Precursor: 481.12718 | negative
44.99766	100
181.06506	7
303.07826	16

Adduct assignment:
[M+HCOO]-
MolecularFormula:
C22H25ClO7
What's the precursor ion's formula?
C23H26ClO9-
Q: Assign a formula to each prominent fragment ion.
303.07826 C17H16ClO3-; 181.06506 C13H9O-
Compound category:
Benzenoids > Benzene and substituted derivatives > Diphenylmethanes
Does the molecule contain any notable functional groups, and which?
alcohol; benzene ring; aryl chloride
Inferred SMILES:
CCOc1ccc(Cc2cc(C34OCC(CO)(O3)C(O)C(O)C4O)ccc2Cl)cc1
Identified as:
Ertugliflozin
Which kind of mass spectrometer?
Orbitrap ID-X
Energy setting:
60% (normalized)
